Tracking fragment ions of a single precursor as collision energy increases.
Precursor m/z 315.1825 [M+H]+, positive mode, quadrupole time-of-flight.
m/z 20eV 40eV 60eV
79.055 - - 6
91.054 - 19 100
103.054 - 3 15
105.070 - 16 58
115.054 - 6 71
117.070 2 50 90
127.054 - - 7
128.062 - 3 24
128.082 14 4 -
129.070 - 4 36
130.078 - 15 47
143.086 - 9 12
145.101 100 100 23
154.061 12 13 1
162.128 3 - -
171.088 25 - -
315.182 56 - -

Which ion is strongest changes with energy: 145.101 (C11H13+) at the low end, 91.054 (C7H7+) at the high end.
1. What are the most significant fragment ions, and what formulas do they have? 171.088 C6H11N4O2+; 154.061 C6H8N3O2+; 145.101 C11H13+; 143.086 C11H11+; 130.078 C10H10+; 129.070 C10H9+; 128.082 C5H10N3O+; 128.062 C10H8+
2. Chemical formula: C17H22N4O2
3. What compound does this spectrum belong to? 3-(3-methoxy-1-methyl-1H-pyrazol-4-yl)-1-{6,7,8,9-tetrahydro-5H-benzo[7]annulen-6-yl}urea
4. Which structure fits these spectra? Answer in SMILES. COc1nn(C)cc1NC(=O)NC1CCCc2ccccc2C1
